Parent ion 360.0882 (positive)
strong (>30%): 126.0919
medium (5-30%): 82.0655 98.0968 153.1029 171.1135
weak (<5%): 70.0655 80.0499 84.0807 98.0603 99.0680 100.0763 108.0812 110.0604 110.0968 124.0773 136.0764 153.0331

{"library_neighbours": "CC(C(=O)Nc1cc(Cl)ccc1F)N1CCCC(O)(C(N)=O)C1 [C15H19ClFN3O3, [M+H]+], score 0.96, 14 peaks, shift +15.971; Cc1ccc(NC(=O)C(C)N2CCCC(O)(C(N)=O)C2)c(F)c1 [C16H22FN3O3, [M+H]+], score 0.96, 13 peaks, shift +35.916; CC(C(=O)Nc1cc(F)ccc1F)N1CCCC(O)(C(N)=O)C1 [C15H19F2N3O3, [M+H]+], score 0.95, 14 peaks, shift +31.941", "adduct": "[M+H]+", "candidate_formulas": "C15H19Cl2N3O3 (+1.6 ppm), C17H15FN3O3P (-7.2 ppm), C12H19ClFNO8 (+7.2 ppm); 112 CHNOPSFCl formulas within 10 ppm", "formula": "C15H19Cl2N3O3", "smiles": "CC(C(=O)Nc1cc(Cl)ccc1Cl)N1CCCC(O)(C(N)=O)C1", "instrument": "Bruker timsTOF Pro 2", "collision_energy": "60 eV", "ccs": "184.9"}
